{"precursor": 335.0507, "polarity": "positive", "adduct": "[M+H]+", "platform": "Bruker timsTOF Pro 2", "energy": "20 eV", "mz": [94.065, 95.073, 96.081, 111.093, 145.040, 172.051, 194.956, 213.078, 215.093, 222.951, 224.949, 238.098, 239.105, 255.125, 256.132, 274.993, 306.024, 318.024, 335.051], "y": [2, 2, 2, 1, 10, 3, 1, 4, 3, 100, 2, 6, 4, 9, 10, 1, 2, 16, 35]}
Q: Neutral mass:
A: 334.0429
Q: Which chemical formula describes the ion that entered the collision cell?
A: C14H16BrN4O+
Q: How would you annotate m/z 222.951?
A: C8H4BrN2O+
Q: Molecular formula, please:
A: C14H15BrN4O
Q: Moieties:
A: amide, primary amine, pyridine, pyrrolidine, pyrazole, aryl bromide
Q: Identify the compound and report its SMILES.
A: NC12CCC1CN(C(=O)c1cccn3ncc(Br)c13)C2
Q: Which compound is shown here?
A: rac-(1R,5S)-3-{3-bromopyrazolo[1,5-a]pyridine-4-carbonyl}-3-azabicyclo[3.2.0]heptan-1-amine
